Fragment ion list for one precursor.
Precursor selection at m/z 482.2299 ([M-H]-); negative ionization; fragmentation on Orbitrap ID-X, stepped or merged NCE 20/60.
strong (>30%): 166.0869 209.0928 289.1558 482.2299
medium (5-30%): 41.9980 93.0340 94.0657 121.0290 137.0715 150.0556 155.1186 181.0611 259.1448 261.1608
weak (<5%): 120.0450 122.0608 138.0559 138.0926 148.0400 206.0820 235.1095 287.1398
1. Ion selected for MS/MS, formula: C26H32N3O6-
2. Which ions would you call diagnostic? 41.9980 = cyanate
3. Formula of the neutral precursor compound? C26H33N3O6
4. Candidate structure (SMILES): CCOC(=O)c1c(C)[nH]c(C(=O)N2CCC(C(C)C(=O)NCc3ccc4c(c3)OCO4)CC2)c1C
